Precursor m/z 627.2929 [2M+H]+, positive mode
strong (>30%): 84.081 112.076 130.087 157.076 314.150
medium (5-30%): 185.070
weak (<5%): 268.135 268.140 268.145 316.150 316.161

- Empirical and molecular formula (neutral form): C17H19N3O3
- Structure, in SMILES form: C(C(=O)N1CCC(C)(C(=O)O)C1)c1ccc(-n2cccn2)cc1
- MS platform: Bruker timsTOF Pro 2
- Collision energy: 60 eV
- Collision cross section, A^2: 233.6
